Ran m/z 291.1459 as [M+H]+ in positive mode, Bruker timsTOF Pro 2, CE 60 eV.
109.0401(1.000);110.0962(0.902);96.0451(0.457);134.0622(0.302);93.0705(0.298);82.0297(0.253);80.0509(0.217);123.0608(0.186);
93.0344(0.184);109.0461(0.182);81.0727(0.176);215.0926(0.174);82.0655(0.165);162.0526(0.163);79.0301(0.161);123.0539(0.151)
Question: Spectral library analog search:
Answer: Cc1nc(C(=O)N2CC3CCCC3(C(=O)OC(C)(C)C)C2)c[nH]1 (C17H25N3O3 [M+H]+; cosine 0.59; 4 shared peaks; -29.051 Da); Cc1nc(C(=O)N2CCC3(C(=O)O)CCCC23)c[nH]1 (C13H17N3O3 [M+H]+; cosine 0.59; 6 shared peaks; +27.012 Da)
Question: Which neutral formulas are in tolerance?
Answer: C14H18N4O3 (+2.5 ppm), C13H22O7 (+7.1 ppm), C11H22N4O3S (-9.1 ppm); 19 CHNOPSFCl formulas within 10 ppm
Question: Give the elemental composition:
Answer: C14H18N4O3
Question: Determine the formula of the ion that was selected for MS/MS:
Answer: C14H19N4O3+
Question: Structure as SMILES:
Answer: COc1cnc(C(=O)NC2CC(=O)N(C3CC3C)C2)nc1
